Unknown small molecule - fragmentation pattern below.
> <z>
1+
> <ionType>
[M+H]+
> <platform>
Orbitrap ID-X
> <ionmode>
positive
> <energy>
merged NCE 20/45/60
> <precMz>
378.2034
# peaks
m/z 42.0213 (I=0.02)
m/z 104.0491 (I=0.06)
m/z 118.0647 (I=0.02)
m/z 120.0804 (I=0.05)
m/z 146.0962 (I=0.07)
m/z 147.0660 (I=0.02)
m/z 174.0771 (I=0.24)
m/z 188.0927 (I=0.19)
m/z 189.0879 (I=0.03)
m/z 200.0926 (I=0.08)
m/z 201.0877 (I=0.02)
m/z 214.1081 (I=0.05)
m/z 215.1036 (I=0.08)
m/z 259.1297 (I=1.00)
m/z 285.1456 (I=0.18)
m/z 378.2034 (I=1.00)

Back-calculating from [M+H]+, 378.2034 - 1.0073 yields a neutral mass of 377.1961 Da.
Filtering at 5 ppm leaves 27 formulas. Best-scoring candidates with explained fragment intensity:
C16H28FN3O6 -0.2 ppm, 70%
C20H23N7O -0.8 ppm, 100%
C22H26F3NO -1.4 ppm, 72%
C17H24FN7O2 -3.8 ppm, 100%
C19H27F4NO2 -4.4 ppm, 72%
Coverage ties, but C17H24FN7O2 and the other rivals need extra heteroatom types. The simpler C20H23N7O is right (-0.8 ppm; RDBE 13).
How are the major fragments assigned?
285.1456 C14H17N6O+, loss of C6H7N
259.1297 C12H15N6O+, loss of C8H9N
215.1036 C10H11N6+, loss of C10H13NO
200.0926 C10H10N5+, loss of C10H14N2O
188.0927 C9H10N5+, loss of C11H14N2O
174.0771 C8H8N5+, loss of C12H16N2O
146.0962 C10H12N+, loss of C10H12N6O
Each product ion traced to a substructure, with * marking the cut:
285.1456 *CCN(CC*)c1nc(N2CCOCC2)c2nccnc2n1
215.1036 *c1nc(N2CCN(*)CC2)nc2nccnc12
146.0962 *CCN(CC*)c1ccccc1
The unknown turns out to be 4-[2-(4-phenylpiperazinyl)pteridin-4-yl]morpholine; its formula is C20H23N7O and its SMILES is c1ccc(N2CCN(c3nc(N4CCOCC4)c4nccnc4n3)CC2)cc1.
